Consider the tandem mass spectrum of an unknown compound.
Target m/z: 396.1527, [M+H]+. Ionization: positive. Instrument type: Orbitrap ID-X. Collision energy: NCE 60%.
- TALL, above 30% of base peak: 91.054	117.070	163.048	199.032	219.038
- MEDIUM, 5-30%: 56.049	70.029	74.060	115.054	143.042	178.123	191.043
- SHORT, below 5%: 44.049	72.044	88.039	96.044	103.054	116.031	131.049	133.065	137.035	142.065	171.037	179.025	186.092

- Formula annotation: C19H20F3N3O3
- Substructures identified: urea; benzene ring; pyridine; morpholine; trifluoromethyl
- Inferred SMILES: N(C(=O)N1CCOC(Cc2ccccc2)C1)c1cccn(CC(F)(F)F)c1=O
